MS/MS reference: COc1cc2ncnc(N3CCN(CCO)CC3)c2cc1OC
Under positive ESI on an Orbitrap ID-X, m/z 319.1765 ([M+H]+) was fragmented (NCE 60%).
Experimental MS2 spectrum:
81.0332 16 C5H5O+
84.0678 10 C4H8N2+
100.0753 20 C5H10NO+
147.0548 10 C8H7N2O+
176.0578 15 C9H8N2O2+
188.0817 18 C10H10N3O+
191.0812 100 C10H11N2O2+
202.0611 9 C10H8N3O2+
204.0765 9 C10H10N3O2+
216.0767 86 C11H10N3O2+
217.0844 26 C11H11N3O2+
218.0923 9 C11H12N3O2+
232.1080 64 C12H14N3O2+
303.1454 11 C15H19N4O3+
319.1766 9 C16H23N4O3+
